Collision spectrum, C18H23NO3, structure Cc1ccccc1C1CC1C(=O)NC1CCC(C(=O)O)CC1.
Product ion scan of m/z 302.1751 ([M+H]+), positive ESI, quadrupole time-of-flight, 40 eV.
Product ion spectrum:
77.0391 (3, C6H5+), 79.0549 (13, C6H7+), 81.0703 (53, C6H9+), 84.0450 (13, C4H6NO+), 91.0548 (19, C7H7+), 105.0705 (24, C8H9+), 109.0651 (2, C7H9O+), 115.0546 (16, C9H7+), 116.0620 (13, C9H8+), 126.0919 (14, C7H12NO+), 129.0704 (7, C10H9+), 131.0861 (100, C10H11+), 141.0704 (89, C11H9+), 143.0736 (5, C10H9N+), 144.0575 (79, C10H8O+), 159.0812 (65, C11H11O+), 176.1082 (7, C11H14NO+)
